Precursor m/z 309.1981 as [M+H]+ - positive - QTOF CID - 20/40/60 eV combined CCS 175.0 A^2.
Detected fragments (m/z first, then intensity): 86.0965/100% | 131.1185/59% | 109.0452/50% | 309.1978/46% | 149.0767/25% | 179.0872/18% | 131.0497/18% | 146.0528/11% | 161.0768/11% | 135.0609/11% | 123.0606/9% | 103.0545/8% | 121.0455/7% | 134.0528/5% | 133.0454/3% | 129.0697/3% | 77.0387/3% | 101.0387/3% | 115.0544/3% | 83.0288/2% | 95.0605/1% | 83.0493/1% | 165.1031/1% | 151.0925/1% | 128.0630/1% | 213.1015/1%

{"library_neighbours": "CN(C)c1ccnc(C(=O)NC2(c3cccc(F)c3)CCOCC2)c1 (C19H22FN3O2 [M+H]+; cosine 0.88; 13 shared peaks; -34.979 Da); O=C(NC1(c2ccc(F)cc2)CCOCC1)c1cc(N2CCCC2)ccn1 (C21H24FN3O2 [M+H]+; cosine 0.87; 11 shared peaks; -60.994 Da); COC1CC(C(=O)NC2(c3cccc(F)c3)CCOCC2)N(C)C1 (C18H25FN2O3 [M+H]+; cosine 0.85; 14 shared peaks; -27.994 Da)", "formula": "C17H25FN2O2", "smiles": "CCN(CC)CC(=O)NC1(c2cccc(F)c2)CCOCC1"}
